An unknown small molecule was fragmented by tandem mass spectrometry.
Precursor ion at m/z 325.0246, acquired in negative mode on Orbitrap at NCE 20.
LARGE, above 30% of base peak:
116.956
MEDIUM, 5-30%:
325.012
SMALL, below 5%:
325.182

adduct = [M-H]-
formula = C14H15ClN2OS2
smiles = C1CC(NC(=O)c2ccc(Cl)s2)CN1Cc1ccsc1
